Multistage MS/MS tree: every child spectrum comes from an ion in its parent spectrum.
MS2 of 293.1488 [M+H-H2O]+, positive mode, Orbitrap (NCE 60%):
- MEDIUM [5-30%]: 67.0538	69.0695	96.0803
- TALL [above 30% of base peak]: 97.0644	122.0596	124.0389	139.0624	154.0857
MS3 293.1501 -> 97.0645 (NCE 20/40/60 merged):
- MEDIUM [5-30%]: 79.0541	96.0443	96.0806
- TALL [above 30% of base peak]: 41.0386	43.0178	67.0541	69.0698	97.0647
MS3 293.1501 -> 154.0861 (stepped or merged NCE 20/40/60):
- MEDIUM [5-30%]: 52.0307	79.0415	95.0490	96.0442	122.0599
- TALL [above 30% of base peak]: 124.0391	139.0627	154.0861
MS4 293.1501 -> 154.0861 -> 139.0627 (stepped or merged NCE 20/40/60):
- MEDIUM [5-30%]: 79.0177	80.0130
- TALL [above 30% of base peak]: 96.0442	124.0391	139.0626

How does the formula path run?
C15H21N2O4+ -(C9H12N2O3)-> C6H9O+
C15H21N2O4+ -(C7H9NO2)-> C8H12NO2+ -(CH3)-> C7H9NO2+
What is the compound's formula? C15H22N2O5
Write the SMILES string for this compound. COc1ccc(NC(=O)NCC2(O)CCOCC2)c(OC)c1
